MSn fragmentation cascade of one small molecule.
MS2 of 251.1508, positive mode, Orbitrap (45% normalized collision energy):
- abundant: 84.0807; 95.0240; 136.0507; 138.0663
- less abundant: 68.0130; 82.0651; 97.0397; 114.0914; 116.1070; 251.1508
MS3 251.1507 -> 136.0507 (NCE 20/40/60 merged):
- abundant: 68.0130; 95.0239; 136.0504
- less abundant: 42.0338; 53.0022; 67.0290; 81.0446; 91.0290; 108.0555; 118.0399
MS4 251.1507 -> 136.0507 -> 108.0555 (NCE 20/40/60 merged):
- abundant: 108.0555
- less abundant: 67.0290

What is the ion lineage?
C12H19N4O2+ -(C6H13NO)-> C6H6N3O+ -(CO)-> C5H6N3+
Adduct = [M+H]+
Formula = C12H18N4O2
Smiles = COC1CCCN(C(=O)c2cnc(C)nc2N)C1
